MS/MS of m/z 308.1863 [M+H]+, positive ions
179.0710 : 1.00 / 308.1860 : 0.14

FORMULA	C17H25NO4
FRAGMENTS	179.0710 C10H11O3+
NAME	{1-[(8-methoxy-2,3-dihydro-1,4-benzodioxin-6-yl)methyl]azepan-3-yl}methanol
SMILES	COc1cc(CN2CCCCC(CO)C2)cc2c1OCCO2
INSTRUMENT	Bruker timsTOF Pro 2
COLLISION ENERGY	20 eV
CCS	174.7
